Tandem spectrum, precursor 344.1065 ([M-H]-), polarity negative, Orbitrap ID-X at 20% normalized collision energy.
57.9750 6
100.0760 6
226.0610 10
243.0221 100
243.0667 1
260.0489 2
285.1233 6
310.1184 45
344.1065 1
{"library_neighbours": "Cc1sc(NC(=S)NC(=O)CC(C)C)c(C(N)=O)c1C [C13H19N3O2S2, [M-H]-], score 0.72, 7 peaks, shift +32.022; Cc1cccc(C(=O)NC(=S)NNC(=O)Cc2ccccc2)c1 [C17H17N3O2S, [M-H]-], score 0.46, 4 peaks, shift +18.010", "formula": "C17H19N3O3S"}
